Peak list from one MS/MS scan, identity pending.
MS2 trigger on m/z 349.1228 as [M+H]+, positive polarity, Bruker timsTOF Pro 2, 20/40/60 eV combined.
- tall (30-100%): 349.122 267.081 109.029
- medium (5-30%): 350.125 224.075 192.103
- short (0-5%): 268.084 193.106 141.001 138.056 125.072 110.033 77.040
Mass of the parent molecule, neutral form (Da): 348.1144
Base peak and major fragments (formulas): 267.081 C12H15N2O3S+; 224.075 C11H14NO2S+; 192.103 C11H14NO2+; 141.001 C6H5O2S+; 109.029 C6H5O2+; 77.040 C6H5+
Suggest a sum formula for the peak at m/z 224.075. C11H14NO2S+
Molecular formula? C17H20N2O4S
Translate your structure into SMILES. Cc1ccc(C(=O)N2CCCC(NS(=O)(=O)c3ccccc3)C2)o1
